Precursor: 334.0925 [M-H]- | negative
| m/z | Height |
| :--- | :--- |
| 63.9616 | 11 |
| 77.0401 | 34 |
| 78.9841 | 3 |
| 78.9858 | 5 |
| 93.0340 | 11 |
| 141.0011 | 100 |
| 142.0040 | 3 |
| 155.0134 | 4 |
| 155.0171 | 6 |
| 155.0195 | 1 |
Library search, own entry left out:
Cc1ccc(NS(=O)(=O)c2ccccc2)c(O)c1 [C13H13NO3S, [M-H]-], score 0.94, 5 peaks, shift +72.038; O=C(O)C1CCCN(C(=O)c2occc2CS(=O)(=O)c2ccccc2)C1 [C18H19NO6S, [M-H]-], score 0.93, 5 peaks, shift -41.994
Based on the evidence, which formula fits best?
C17H18FNO3S
Rings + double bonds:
9
SMILES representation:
O=C(CCc1cccc(F)c1)NCCS(=O)(=O)c1ccccc1
Record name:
N-[2-(benzenesulfonyl)ethyl]-3-(3-fluorophenyl)propanamide
Instrument:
Bruker timsTOF Pro 2
Energy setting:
40 eV
Collision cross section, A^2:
177.4
